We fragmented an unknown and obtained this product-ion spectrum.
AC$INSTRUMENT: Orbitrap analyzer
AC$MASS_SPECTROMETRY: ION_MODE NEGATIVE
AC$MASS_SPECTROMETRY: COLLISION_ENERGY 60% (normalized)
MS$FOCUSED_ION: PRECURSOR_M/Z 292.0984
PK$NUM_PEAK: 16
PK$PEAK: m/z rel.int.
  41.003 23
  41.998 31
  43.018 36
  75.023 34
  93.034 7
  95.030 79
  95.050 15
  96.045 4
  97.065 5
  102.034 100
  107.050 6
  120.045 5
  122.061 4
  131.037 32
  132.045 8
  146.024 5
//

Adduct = [M-H]-
Precursor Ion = C15H15FNO4-
Fragments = 102.034 C7H4N-; 95.030 C6H4F-; 43.018 C2H3O-
Diagnostic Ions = 41.998 = cyanate
Formula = C15H16FNO4
Smiles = Fc1ccccc1C(NC(=O)C1CC2CCC1O2)C(=O)O
